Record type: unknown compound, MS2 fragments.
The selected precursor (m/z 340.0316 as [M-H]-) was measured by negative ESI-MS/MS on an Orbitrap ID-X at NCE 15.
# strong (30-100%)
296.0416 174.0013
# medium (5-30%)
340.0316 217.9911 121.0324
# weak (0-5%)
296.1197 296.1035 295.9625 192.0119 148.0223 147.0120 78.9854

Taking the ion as [M-H]-, the neutral mass is 340.0316 + 1.0073 = 341.0389 Da.
Entry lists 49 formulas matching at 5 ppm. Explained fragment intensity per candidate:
C14H15NO5S2 -0.8 ppm, 99%
C8H14F3NO8S -1.0 ppm, 99%
C12H9F2N5O3S -1.6 ppm, 91%
C9H16ClN5O3S2 +1.7 ppm, 99%
C13H13FN3O3PS -3.1 ppm, 99%
Candidate C14H15NO5S2 preferred (-0.8 ppm, RDBE 8); candidates such as C8H14F3NO8S achieve the same coverage only with more heteroatom kinds.
Key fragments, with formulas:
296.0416 C13H14NO3S2-, loss of carbon dioxide (CO2)
217.9911 C10H4NO3S-, loss of C4H10O2S
174.0013 C9H4NOS-, loss of C5H10O4S
121.0324 C4H9O2S-, loss of C10H5NO3S
Portions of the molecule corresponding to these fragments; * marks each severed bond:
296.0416 *c1cc2cc(NC(=O)CS(=O)(=O)C(C)C)ccc2s1
217.9911 *C(=O)Nc1ccc2sc(C(=O)O)cc2c1
121.0324 *CS(=O)(=O)C(C)C
The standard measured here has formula C14H15NO5S2 and structure CC(C)S(=O)(=O)CC(=O)Nc1ccc2sc(C(=O)O)cc2c1.
